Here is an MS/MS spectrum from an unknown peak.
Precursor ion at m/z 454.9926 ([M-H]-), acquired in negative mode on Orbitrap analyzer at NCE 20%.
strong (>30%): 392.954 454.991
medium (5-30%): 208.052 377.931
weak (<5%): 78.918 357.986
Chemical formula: C17H15BrClFN4O3. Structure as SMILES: Cn1cnc2c(F)c(Nc3ccc(Br)cc3Cl)c(C(=O)NOCCO)cc21. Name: Selumetinib.
